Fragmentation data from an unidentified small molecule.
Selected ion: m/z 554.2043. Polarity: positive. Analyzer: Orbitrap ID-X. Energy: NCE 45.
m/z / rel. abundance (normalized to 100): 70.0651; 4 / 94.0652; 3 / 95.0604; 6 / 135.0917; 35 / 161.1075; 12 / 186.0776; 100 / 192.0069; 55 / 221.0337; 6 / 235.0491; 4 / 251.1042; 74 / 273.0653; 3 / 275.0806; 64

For [M+H]+ the neutral molecule weighs 554.2043 - 1.0073 = 553.1970.
Taking C26H23F4N9O from the 228 candidates at 5 ppm (+1.5 ppm error, RDBE 18).
Can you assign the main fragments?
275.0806 C12H11F4N2O+, loss of C14H13N7
221.0337 C8H5F4N2O+, loss of C18H19N7
192.0069 C7H2F4NO+, loss of C19H22N8
186.0776 C9H8N5+, loss of C17H16F4N4O
161.1075 C10H13N2+, loss of C16H11F4N7O
135.0917 C8H11N2+, loss of C18H13F4N7O
95.0604 C5H7N2+, loss of C21H17F4N7O
Structural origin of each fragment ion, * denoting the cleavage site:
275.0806 *C1CCN(C(=O)c2ccnc(C(F)(F)F)c2F)CC1
192.0069 *C(=O)c1ccnc(C(F)(F)F)c1F
186.0776 *n1cc(-c2ncnc3[nH]ccc23)cn1
95.0604 *N1CC(*)(CC#N)C1
Compound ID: Itacitinib; molecular formula C26H23F4N9O; SMILES c1(-c2ncnc3[nH]ccc23)cnn(C2(CC#N)CN(C3CCN(C(=O)c4ccnc(C(F)(F)F)c4F)CC3)C2)c1
Chemical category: Pyridines and derivatives / Pyridinecarboxylic acids and derivatives
